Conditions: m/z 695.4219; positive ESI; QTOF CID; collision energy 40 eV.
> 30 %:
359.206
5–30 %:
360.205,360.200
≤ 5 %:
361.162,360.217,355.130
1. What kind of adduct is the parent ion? [2M+Na]+
2. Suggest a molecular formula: C17H28N4O3
